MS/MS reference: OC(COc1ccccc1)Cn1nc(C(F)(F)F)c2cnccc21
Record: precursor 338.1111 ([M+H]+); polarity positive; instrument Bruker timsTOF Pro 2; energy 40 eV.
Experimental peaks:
{132.056 | 5; 168.038 | 7; 181.045 | 12; 188.043 | 100 = C7H5F3N3+; 200.044 | 59 = C8H5F3N3+; 201.051 | 37; 228.075 | 19 = C10H9F3N3+; 338.112 | 11 = C16H15F3N3O2+}
Collision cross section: 175.5
